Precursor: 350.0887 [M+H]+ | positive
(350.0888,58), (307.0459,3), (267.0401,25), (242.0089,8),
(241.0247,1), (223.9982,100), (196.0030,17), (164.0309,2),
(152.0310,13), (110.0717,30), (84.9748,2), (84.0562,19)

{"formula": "C15H13F2N5OS", "fragments": "267.0401 C12H9F2N2OS+; 223.9982 C10H4F2NOS+; 196.0030 C9H4F2NS+; 110.0717 C5H8N3+; 84.0562 C3H6N3+", "smiles": "CC(NC(=O)c1csc(-c2c(F)cccc2F)n1)c1nncn1C", "instrument": "Bruker timsTOF Pro 2", "collision_energy": "20/40/60 eV combined", "ccs": "181.9"}
